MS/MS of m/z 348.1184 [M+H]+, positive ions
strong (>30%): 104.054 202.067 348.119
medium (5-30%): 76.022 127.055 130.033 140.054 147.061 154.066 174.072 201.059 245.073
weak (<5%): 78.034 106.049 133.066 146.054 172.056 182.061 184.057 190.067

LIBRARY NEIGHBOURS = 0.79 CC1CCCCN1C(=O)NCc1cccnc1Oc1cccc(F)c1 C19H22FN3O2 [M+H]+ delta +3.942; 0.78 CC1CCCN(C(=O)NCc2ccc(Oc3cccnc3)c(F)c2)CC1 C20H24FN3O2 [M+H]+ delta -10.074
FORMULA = C17H18FN3O2S
SMILES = O=C(NCc1cccnc1Oc1cccc(F)c1)N1CCSCC1
INSTRUMENT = Bruker timsTOF Pro 2
COLLISION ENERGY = stepped 20/40/60 eV
CCS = 183.9
